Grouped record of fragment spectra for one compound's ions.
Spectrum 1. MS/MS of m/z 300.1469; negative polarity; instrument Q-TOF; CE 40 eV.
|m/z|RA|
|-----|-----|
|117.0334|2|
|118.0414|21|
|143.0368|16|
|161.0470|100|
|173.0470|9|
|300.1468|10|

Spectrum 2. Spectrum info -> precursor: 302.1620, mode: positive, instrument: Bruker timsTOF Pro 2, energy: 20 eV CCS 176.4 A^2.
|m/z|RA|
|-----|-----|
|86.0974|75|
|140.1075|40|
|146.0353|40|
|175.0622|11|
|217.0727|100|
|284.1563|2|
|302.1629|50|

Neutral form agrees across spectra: 301.1542 from 300.1469 as [M-H]-; 301.1547 from 302.1620 as [M+H]+.
Which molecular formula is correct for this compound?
C15H19N5O2
Write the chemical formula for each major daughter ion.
from the [M+H]+ precursor, 217.0727 C10H9N4O2+; 175.0622 C8H7N4O+; 146.0353 C7H4N3O+; 140.1075 C8H14NO+; 86.0974 C5H12N+
Putative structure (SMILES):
O=C(CCNC(=O)c1cnc2[nH]ncc2c1)N1CCCCC1
